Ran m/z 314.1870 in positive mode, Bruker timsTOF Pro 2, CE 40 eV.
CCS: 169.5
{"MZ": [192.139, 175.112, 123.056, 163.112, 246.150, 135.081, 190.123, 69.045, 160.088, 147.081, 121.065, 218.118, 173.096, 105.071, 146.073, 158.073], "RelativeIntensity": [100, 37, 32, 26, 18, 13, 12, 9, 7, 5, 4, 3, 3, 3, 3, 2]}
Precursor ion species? [M+H]+. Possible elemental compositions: C13H26F3N3S (-0.7 ppm), C18H23N3O2 (+2.2 ppm), C15H27ClF3N (+4.2 ppm), C10H27N5O4S (+4.3 ppm); 25 CHNOPSFCl formulas within 10 ppm. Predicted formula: C18H23N3O2. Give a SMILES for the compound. COc1ccc2c(c1)C(C)CN(C(=O)CCn1cccn1)CC2.
